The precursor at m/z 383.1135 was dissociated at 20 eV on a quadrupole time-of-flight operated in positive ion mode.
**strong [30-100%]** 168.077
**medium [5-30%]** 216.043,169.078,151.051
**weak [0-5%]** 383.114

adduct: [M+H]+
formula: C17H14F4N4O2
smiles: O=C(NC(c1c[nH]c2cccc(F)c12)C(F)(F)F)c1cn2c(n1)COCC2
